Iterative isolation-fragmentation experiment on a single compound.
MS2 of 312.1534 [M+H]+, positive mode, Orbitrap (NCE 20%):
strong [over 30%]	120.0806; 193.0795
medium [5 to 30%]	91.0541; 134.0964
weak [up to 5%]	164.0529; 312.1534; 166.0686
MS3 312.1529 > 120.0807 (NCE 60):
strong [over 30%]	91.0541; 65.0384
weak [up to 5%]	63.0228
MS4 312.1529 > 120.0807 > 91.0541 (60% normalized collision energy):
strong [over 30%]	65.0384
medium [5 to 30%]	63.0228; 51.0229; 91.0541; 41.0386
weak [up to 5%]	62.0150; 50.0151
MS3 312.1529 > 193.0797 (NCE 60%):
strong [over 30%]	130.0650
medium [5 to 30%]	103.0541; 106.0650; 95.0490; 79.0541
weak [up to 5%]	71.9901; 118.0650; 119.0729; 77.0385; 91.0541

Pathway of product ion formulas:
C18H22N3S+ -(C10H12N2S)-> C8H10N+ -(CH3N)-> C7H7+
C18H22N3S+ -(C8H9N)-> C10H13N2S+
Give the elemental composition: C18H21N3S. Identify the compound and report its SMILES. CCc1ccccc1N1CN(Cc2ccccc2)CNC1=S. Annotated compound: 5-benzyl-1-(2-ethylphenyl)-1,3,5-triazinane-2-thione.
